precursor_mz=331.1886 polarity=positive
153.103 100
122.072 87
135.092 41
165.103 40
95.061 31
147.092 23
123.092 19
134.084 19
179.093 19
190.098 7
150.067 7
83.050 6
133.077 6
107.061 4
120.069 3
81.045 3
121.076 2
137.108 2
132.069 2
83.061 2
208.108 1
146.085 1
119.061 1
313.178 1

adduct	[M+H]+
formula	C16H22N6O2
precursor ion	C16H23N6O2+
fragments	153.103 C8H13N2O+, 135.092 C8H11N2+, 122.072 C6H8N3+
smiles	CNc1nc(C)cc(C(=O)NCC2CCOC2c2nccn2C)n1
instrument	Bruker timsTOF Pro 2
collision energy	40 eV
ccs	183.2
